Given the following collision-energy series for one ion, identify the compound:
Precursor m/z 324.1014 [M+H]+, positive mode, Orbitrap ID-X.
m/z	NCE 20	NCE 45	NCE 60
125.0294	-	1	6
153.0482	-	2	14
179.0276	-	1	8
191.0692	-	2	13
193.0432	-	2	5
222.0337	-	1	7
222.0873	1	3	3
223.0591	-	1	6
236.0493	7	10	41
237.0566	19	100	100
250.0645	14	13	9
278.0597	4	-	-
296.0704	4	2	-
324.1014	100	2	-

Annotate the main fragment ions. 250.0645 C11H12N3O2S+; 236.0493 C10H10N3O2S+
Chemical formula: C14H17N3O4S
Annotation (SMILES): CCOC(=O)CSc1c(C)cnc2c1c(=O)n(C)c(=O)n2C
